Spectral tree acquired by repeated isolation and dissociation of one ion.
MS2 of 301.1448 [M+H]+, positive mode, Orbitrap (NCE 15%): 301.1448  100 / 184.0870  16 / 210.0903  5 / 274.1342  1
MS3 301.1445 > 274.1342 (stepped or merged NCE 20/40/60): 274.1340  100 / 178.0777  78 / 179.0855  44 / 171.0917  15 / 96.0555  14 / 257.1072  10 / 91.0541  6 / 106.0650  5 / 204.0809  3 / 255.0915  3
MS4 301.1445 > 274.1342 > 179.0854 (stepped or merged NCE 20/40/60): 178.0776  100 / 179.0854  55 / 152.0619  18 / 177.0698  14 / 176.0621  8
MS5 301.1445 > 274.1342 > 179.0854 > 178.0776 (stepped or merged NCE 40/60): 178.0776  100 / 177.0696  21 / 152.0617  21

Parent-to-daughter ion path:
C19H17N4+ -(CHN)-> C18H16N3+
Q: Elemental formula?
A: C19H16N4
Q: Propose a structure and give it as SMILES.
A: c1ccc(CNc2c(-c3ccccc3)nc3ncccn23)cc1
